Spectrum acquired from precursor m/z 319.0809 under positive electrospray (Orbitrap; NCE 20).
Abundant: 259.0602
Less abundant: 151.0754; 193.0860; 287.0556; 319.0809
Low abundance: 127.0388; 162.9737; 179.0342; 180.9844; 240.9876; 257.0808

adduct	[M+H]+
neutral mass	318.0740
precursor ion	C16H15O7+
fragments	287.0556 C15H11O6+, 259.0602 C14H11O5+
neutral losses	CH4O (methanol) to 287.0556
formula	C16H14O7
rdbe	10
class	Organoheterocyclic compounds > Benzopyrans > 1-benzopyrans
np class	Polyketides; Xanthones
groups	ester, phenol, alcohol, methoxy, benzene ring
smiles	c1(CO)cc(O)c2c(=O)c3c(oc2c1)C=CC(O)C3C(=O)OC
name	AGI-B4
